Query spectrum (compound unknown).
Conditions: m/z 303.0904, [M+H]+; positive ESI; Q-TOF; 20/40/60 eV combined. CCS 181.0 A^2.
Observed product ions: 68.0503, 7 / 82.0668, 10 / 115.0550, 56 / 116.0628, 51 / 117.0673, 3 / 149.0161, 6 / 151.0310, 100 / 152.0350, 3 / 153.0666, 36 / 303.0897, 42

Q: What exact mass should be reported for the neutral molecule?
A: 302.0822
Q: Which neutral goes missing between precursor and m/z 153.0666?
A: C9H7Cl
Q: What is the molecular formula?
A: C16H15ClN2O2
Q: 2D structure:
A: O=C(NC1CCc2cc(Cl)ccc21)c1cc(C2CC2)no1
